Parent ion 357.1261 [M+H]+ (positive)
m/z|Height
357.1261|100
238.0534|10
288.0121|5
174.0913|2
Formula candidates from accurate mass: C16H24ClF3OS (-0.1 ppm), C19H20N2O3S (-1.8 ppm), C27H16O (-3.6 ppm); 52 CHNOPSFCl formulas within 5 ppm
Elemental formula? C19H20N2O3S
Determine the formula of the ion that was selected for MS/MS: C19H21N2O3S+
Which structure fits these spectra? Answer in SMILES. O=C(c1ccc(S(=O)(=O)N2CCCC2)cc1)N1CCc2ccccc21
Which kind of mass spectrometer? Orbitrap ID-X
CE: NCE 20%
